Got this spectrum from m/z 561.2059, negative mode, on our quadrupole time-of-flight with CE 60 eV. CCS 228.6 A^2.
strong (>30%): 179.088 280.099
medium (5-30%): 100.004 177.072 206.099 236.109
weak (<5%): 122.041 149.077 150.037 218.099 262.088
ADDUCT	[2M-H]-
FORMULA	C14H16FNO4
FRAGMENTS	280.099 C14H15FNO4-, 236.109 C13H15FNO2-, 206.099 C12H13FNO-, 179.088 C11H12FO-, 100.004 C3H2NO3-
SMILES	O=C(O)CNC(=O)C1(c2cccc(F)c2)CCOCC1
